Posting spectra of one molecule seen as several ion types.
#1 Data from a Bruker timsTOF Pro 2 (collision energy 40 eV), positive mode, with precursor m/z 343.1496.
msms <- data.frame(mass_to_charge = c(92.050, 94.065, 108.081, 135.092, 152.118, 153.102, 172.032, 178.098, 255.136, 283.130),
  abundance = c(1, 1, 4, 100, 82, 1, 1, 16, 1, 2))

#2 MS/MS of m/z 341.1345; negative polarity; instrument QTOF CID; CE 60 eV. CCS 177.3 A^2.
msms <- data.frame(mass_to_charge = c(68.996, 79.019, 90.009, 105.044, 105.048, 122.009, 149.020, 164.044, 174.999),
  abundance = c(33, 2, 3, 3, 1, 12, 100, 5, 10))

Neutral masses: 342.1423 from 343.1496 as [M+H]+; 342.1418 from 341.1345 as [M-H]-.
1. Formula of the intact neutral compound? C14H17F3N6O
2. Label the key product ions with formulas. from the [M-H]- precursor, 164.044 C5H5F3N3-, 68.996 CF3-
3. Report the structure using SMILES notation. CN(C)c1ccnc(CNC(=O)Nc2cn(C)nc2C(F)(F)F)c1
